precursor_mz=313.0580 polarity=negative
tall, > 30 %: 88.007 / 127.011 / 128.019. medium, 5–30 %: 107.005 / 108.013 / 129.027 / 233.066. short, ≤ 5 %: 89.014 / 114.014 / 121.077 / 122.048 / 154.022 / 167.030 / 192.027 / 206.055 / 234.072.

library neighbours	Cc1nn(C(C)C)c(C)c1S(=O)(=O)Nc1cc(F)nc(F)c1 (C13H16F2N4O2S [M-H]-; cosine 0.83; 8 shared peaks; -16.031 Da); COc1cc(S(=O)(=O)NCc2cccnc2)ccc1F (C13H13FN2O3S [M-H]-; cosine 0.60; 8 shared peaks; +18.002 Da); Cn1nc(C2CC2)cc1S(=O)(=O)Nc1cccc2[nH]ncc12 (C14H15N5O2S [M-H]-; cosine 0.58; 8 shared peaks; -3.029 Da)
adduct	[M-H]-
neutral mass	314.0649
candidate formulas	C12H12F2N4O2S (+1.2 ppm), C15H6N8O (-3.8 ppm), C16H17Cl2FO (+3.9 ppm), C14H13ClF2N2O2 (+6.1 ppm), C8H12F2N4O7 (-6.8 ppm); 73 CHNOPSFCl formulas within 10 ppm
formula	C12H12F2N4O2S
precursor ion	C12H11F2N4O2S-
smiles	Cn1nc(C2CC2)cc1S(=O)(=O)Nc1cc(F)nc(F)c1
instrument	Bruker timsTOF Pro 2
collision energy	60 eV
ccs	165.5
